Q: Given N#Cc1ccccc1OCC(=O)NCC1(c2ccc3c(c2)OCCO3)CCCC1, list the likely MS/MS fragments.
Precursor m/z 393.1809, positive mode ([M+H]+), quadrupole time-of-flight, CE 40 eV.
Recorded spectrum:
mz,intensity
79.0553,3
81.0708,16
120.0450,12
132.0452,19
149.0605,100
161.0715,3
175.0765,2
177.0664,7
189.0667,5
217.1230,2
